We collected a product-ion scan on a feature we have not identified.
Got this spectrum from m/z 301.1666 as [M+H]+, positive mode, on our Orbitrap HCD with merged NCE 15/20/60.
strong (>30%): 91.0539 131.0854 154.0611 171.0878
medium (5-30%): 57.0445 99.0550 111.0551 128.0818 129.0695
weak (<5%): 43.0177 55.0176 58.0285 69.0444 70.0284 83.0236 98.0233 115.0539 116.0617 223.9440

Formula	C16H20N4O2
Smiles	Cc1noc(CCNC(=O)NC2CCCc3ccccc32)n1
